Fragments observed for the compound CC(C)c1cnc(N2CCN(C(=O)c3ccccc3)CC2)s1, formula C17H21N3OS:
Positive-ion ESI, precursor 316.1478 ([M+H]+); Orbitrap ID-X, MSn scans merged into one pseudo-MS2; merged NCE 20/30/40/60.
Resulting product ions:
up to 5%: [53.039, 148.075, 210.106]
5 to 30%: [77.039]
over 30%: [51.023, 95.049, 105.033, 316.148]
